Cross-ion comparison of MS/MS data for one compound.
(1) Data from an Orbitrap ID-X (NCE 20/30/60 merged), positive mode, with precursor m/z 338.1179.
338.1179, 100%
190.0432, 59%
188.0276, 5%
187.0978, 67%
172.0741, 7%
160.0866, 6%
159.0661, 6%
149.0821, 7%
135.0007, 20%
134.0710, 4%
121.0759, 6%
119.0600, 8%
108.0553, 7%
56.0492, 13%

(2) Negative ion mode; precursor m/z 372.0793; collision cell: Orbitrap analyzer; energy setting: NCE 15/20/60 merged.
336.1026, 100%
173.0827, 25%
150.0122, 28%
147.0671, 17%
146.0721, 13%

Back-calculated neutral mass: 337.1106 from 338.1179 as [M+H]+; 337.1099 from 372.0793 as [M+Cl]-.
Anyone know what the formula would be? C16H15N7S. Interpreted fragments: from the [M+H]+ precursor, 190.0432 C9H8N3S+, 187.0978 C10H11N4+, 149.0821 C7H9N4+, 135.0007 C6H3N2S+, 56.0492 C3H6N+. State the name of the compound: N-{5-methylpyrazolo[1,5-a]pyrimidin-7-yl}-1-{thieno[3,2-d]pyrimidin-4-yl}azetidin-3-amine. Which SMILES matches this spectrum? Cc1cc(NC2CN(c3ncnc4ccsc34)C2)n2nccc2n1.
